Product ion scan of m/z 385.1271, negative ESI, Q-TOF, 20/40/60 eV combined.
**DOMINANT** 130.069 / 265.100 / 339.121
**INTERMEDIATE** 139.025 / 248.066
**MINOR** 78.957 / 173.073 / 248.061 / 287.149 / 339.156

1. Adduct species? [M+HCOO]-
2. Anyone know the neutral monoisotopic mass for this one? 340.1279
3. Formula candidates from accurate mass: C14H25ClO7 (0.0 ppm), C11H19F3N6OS (-1.2 ppm), C16H21F5S (+1.4 ppm), C16H16N6O3 (+1.5 ppm), C16H24N2O2S2 (+2.9 ppm); 67 CHNOPSFCl formulas within 10 ppm
4. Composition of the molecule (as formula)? C16H24N2O2S2
5. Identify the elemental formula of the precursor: C17H25N2O4S2-
6. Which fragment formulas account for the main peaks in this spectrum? 339.121 C16H23N2O2S2-; 265.100 C13H17N2O2S-; 248.066 C9H16N2O2S2-; 248.061 C12H12N2O2S-; 130.069 C6H12NS-
7. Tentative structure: CC1CN(C(=O)NCCS(=O)Cc2ccccc2)CC(C)S1
